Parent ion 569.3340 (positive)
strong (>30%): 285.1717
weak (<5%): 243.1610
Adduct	[2M+H]+
Neutral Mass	284.1637
Formula	C16H20N4O
Fragments	285.1717 C16H21N4O+
Groups	amide, benzene ring
Smiles	CC(=O)Nc1cc(-c2nnc3n2CCCCC3)ccc1C
Instrument	Bruker timsTOF Pro 2
Collision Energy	stepped 20/40/60 eV
Ccs	236.3
